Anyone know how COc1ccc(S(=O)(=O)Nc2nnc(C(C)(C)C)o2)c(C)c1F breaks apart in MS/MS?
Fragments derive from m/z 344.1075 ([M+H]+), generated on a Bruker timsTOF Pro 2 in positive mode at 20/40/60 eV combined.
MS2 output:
77.0396 7
83.0301 10
91.0548 9
95.0298 4
96.0376 25
105.0342 5
109.0454 37
123.0247 2
124.0325 16
139.0560 100
155.0510 33
167.0622 9
203.0180 88
344.1081 83
